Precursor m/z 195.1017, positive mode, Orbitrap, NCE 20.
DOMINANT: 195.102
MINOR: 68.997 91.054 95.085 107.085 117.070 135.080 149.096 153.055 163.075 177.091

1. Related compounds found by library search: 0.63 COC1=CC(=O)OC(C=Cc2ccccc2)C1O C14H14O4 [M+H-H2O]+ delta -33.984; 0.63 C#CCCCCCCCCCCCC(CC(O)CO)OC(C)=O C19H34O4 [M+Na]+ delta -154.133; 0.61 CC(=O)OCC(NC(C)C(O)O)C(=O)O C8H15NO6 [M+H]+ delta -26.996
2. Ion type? [M+H]+
3. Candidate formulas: C11H14O3 (+0.7 ppm), C9H16F2S (+1.8 ppm)
4. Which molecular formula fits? C11H14O3
5. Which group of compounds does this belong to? Pyrans / Pyranones and derivatives
6. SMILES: O=c1cc(OC)c(C=CCC)c(C)o1
